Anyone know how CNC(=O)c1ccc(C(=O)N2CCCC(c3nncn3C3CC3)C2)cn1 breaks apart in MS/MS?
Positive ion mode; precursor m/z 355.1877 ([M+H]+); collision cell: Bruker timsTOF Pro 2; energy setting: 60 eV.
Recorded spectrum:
(106.029 999) / (80.050 998) / (108.045 983) / (78.034 678) / (163.051 642) / (135.056 567) / (136.088 448) / (179.093 280) / (134.072 192) / (219.124 177) / (107.061 168) / (92.050 139) / (122.072 129) / (117.046 125) / (176.119 111) / (162.067 100)
CCS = 190.8
